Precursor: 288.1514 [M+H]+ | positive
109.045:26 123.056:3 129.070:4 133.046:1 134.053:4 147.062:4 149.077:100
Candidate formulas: C13H19F2N3O2 (-1.4 ppm), C8H20ClF2N7 (+1.6 ppm), C16H18FN3O (+2.6 ppm), C11H18F5N3 (+7.1 ppm), C11H24F2NO3P (-7.2 ppm); 16 CHNOPSFCl formulas within 10 ppm. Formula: C16H18FN3O. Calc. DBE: 9. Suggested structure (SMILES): O=C(CCn1cccn1)NC1CCCc2cc(F)ccc21. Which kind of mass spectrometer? Bruker timsTOF Pro 2. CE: 40 eV. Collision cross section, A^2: 170.9.
